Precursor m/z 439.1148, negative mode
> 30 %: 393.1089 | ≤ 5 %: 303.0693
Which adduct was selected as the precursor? [M+HCOO]-
Calculate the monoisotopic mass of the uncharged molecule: 394.1163
Provide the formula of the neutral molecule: C19H20F2N2O3S
Functional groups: amide; sulfonamide; benzene ring; piperidine; aryl fluoride
Structure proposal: C1CCC(Cc2ccc(F)cc2)N(C(=O)c2ccc(F)c(S(N)(=O)=O)c2)C1
Which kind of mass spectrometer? Orbitrap ID-X
Which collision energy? NCE 20%
